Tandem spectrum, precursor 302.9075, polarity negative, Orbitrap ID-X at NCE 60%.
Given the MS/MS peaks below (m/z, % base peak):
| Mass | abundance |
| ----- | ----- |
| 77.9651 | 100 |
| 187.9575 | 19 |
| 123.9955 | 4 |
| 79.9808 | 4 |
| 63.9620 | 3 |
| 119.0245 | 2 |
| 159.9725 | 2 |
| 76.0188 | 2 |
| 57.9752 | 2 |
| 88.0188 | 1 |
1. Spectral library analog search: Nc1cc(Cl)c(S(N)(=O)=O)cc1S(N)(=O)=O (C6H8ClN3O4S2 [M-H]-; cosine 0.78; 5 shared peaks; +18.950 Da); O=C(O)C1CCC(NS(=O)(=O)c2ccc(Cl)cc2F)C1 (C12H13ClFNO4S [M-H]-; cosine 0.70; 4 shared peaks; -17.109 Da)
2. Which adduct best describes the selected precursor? [M-H]-
3. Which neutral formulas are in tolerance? C6H6Cl2N2O4S2 (+0.6 ppm), C6HF4N2O2PS2 (-1.8 ppm), C9H2Cl2F4OS (+2.7 ppm); 14 CHNOPSFCl formulas within 5 ppm
4. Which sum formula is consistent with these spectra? C6H6Cl2N2O4S2
5. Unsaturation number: 4
6. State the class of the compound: Benzenoids > Benzene and substituted derivatives > Benzenesulfonamides
7. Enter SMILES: NS(=O)(=O)c1cc(Cl)c(Cl)c(S(N)(=O)=O)c1
8. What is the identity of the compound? dichlorphenamide
